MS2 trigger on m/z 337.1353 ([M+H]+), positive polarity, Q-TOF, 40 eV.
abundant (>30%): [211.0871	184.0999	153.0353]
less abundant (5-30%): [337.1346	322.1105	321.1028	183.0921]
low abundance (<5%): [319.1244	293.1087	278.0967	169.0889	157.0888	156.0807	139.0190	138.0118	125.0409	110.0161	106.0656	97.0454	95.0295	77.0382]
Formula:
C20H17FN2O2
What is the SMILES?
C(c1ccncc1)c1ccc(NC(=O)c2cc(F)ccc2OC)cc1
